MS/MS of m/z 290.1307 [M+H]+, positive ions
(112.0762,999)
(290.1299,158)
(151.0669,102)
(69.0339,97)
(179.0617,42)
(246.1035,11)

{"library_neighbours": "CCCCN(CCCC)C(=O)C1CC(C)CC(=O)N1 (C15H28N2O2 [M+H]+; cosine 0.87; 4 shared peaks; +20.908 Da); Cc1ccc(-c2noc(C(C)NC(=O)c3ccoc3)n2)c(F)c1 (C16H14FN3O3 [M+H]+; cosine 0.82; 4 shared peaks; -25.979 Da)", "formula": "C15H16FN3O2", "precursor_ion": "C15H17FN3O2+", "groups": "lactam, benzene ring, aryl fluoride", "smiles": "Cc1ccc(-c2noc(C3CC(C)CC(=O)N3)n2)c(F)c1", "name": "(4S,6S)-6-[3-(2-fluoro-4-methylphenyl)-1,2,4-oxadiazol-5-yl]-4-methylpiperidin-2-one", "instrument": "Bruker timsTOF Pro 2", "collision_energy": "20 eV", "ccs": "172.4"}
